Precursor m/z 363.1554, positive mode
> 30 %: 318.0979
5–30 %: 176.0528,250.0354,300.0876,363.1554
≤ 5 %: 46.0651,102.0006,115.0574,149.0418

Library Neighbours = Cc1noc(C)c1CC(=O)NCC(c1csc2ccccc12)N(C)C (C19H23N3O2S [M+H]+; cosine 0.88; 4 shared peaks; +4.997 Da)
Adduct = [M+H]+
Neutral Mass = 362.1487
Candidate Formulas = C17H28FO3PS (+0.1 ppm), C19H26N2OS2 (-1.5 ppm), C21H21F3O2 (-3.4 ppm); 46 CHNOPSFCl formulas within 5 ppm
Formula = C19H26N2OS2
Fragments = 318.0979 C17H20NOS2+; 300.0876 C17H18NS2+; 250.0354 C12H12NOS2+; 176.0528 C10H10NS+; 102.0006 C3H4NOS+
Smiles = CN(C)C(CNC(=O)CSC1CCCC1)c1csc2ccccc12
Name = N-[2-(1-benzothiophen-3-yl)-2-(dimethylamino)ethyl]-2-(cyclopentylsulfanyl)acetamide
Instrument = Orbitrap ID-X
Collision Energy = 20% (normalized)
